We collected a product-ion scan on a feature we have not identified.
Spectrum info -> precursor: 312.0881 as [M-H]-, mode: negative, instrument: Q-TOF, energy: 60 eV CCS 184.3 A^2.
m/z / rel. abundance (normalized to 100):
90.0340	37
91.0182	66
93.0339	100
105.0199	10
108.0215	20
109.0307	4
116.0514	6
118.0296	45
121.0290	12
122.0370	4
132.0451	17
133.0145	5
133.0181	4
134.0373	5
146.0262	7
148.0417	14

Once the [M-H]- adduct is accounted for, M = 312.0881 + 1.0073 = 313.0954 Da.
Accurate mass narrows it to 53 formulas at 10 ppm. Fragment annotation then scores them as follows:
C17H15NO5 +1.1 ppm, 100%
C14H16FNO6 -2.5 ppm, 100%
C11H16N5O4P +4.4 ppm, 100%
Tied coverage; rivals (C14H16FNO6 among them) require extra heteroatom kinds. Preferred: C17H15NO5, +1.1 ppm, RDBE 11.
Proposed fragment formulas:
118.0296 C7H4NO-, loss of C10H10O4
108.0215 C6H4O2-, loss of C11H10NO3
93.0339 C6H5O-, loss of C11H9NO4
91.0182 C6H3O-, loss of C11H11NO4
90.0340 C6H4N-, loss of C11H10O5
The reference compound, O=C(O)c1ccc(CCNC(=O)c2cccc3c2OCO3)cc1, has the formula C17H15NO5.
